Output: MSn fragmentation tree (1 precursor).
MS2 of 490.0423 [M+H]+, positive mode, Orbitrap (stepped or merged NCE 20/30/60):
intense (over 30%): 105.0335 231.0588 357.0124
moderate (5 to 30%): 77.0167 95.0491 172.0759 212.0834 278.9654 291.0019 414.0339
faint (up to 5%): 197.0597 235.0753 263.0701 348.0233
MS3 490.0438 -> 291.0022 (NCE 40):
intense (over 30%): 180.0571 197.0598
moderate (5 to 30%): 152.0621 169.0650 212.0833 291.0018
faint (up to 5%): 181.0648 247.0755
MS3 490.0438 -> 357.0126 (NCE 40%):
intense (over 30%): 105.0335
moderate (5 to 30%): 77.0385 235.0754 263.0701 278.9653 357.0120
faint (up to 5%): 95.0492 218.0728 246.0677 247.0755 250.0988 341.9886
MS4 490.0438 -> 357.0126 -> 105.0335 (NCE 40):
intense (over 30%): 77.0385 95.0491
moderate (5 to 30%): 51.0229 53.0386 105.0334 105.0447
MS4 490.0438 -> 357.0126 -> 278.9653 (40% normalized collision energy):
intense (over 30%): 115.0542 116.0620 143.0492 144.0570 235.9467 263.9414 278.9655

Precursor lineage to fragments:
C21H21BrN3O4S+ -(C3H7N3OS)-> C18H14BrO3+
Formula	C21H20BrN3O4S
Smiles	COc1cc(C2NC(=S)NC(c3ccccc3)=C2C(C)=O)cc(Br)c1OCC(N)=O
